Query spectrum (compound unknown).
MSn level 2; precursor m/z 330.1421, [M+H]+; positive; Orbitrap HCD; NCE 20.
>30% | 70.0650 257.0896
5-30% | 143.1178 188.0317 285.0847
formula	C15H18F3N3O2
smiles	CN(C)C(=O)C1CCCN1C(=O)Cc1cccc(C(F)(F)F)n1
